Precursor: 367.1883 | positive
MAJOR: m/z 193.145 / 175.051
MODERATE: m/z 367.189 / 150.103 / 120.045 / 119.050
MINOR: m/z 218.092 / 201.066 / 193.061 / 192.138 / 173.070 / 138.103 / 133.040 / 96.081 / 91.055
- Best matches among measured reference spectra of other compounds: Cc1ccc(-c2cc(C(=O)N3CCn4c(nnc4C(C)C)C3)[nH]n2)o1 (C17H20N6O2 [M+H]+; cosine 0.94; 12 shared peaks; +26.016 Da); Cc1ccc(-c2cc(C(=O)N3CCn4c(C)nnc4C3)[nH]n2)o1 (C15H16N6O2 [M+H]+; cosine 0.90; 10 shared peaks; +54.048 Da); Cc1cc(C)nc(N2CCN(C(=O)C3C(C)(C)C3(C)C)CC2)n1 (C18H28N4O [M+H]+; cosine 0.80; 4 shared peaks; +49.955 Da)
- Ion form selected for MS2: [M+H]+
- What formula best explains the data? C19H22N6O2
- What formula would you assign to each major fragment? 193.145 C10H17N4+, 175.051 C9H7N2O2+, 150.103 C8H12N3+
- Which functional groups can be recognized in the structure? amide, furan, pyrazole
- Suggested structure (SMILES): c1(C2CCCC2)nnc2n1CCN(C(=O)c1cc(-c3ccc(C)o3)n[nH]1)C2
- Which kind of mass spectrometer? Bruker timsTOF Pro 2
- Energy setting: 40 eV
- Collision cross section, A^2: 199.0
